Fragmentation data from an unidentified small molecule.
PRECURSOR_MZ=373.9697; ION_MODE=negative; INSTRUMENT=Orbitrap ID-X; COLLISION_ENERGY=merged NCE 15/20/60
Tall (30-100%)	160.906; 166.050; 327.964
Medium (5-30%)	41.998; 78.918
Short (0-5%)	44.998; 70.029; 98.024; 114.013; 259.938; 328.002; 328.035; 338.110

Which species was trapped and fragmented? [M+HCOO]-
Determine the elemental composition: C12H12BrNO3S
Any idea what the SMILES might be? C(NC(=O)c1cc(Br)cs1)C(C)(O)c1ccco1
